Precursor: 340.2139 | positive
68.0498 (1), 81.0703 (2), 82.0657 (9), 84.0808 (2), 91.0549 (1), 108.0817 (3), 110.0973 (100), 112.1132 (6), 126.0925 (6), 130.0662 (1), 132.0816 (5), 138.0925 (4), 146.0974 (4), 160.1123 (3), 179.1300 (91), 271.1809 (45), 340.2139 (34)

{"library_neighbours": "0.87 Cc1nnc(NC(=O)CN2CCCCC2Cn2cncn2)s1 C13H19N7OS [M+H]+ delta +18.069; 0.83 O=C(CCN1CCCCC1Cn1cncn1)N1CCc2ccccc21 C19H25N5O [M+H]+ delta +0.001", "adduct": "[M+H]+", "neutral_mass": "339.2059", "formula": "C19H25N5O", "fragments": "271.1809 C17H23N2O+, 179.1300 C9H15N4+, 112.1132 C7H14N+, 110.0973 C7H12N+, 82.0657 C5H8N+", "groups": "amide, tertiary amine, benzene ring, pyrrolidine", "smiles": "CC(C(=O)N1CCc2ccccc2C1)N1CCCC1Cn1cncn1", "instrument": "Bruker timsTOF Pro 2", "collision_energy": "stepped 20/40/60 eV", "ccs": "181.8"}
